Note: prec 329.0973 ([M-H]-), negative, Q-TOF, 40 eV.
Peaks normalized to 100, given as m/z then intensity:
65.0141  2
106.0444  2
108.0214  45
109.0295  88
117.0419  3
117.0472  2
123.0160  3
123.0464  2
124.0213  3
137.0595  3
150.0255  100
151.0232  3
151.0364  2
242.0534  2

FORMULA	C17H18N2O3S
GROUPS	amide; nitrile; benzene ring; thiophene
SMILES	c1(C#N)c(NC(=O)COc2ccccc2OCC)sc(C)c1C
